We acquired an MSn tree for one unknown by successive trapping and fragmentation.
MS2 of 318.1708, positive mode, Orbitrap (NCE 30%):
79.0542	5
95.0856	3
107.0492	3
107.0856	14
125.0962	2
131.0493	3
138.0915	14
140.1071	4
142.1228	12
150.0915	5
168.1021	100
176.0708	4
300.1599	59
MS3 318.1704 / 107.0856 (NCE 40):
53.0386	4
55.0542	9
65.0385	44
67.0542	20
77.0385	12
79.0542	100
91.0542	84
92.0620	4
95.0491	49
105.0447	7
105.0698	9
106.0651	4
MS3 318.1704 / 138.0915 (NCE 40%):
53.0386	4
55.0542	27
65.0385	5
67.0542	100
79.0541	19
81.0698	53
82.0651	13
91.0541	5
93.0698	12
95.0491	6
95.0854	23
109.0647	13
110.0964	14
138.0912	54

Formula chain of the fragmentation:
C18H24NO4+, minus C10H13NO4 gives C8H11+
C18H24NO4+, minus C10H12O3 gives C8H12NO+
- In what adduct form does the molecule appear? [M+H]+
- Neutral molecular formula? C18H23NO4
- Structural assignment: O=C(O)C(CC(=O)N1CCC2(CCOCC2)C1)c1ccccc1
